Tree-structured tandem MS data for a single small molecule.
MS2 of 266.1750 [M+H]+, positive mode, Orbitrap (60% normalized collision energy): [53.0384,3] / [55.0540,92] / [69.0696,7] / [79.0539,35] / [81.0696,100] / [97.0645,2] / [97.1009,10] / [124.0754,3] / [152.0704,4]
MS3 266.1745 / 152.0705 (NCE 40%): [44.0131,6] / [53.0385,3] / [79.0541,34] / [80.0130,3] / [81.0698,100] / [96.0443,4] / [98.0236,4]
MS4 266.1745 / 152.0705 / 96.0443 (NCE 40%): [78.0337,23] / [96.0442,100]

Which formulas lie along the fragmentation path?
C15H24NO3+, minus C7H14O gives C8H10NO2+, minus C3H4O gives C5H6NO+
Q: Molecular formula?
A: C15H23NO3
Q: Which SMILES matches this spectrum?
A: C1(C(=O)O)CC=CCC1C(=O)NC1CCC(C)CC1
